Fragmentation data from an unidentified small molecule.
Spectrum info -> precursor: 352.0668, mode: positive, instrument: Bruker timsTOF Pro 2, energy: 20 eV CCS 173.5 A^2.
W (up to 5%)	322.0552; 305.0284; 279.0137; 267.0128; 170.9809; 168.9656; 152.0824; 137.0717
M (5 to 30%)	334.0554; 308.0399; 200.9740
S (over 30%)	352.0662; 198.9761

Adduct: [M+H]+
Formula: C15H18BrN3O2
Smiles: COc1ccc(Br)cc1CNC1CCOC1c1ccn[nH]1
Name: (2S,3S)-N-[(5-bromo-2-methoxyphenyl)methyl]-2-(1H-pyrazol-5-yl)oxolan-3-amine
